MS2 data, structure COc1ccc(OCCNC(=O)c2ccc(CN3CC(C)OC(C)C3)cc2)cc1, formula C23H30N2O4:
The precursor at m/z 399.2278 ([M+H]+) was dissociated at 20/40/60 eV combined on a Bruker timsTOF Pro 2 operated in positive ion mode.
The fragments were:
mz,intensity,formula
89.039,3,C7H5+
90.047,18,C7H6+
114.092,4,C6H12NO+
118.042,40,C8H6O+
119.050,14,C8H7O+
160.076,5,C10H10NO+
161.084,100,C10H11NO+
399.229,91,C23H31N2O4+
CCS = 189.8
